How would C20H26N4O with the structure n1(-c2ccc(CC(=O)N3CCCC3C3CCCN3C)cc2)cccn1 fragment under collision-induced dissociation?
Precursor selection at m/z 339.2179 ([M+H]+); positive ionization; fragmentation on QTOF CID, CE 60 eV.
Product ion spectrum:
mz,intensity,formula
77.0388,8,C6H5+
79.0542,12,C6H7+
84.0808,15,C5H10N+
96.0810,19,C6H10N+
103.0544,8,C8H7+
110.0969,15,C7H12N+
124.1122,34,C8H14N+
127.0543,8,
128.0623,14,
130.0655,27,C9H8N+
157.0766,100,C10H9N2+
185.0716,20,C11H9N2O+
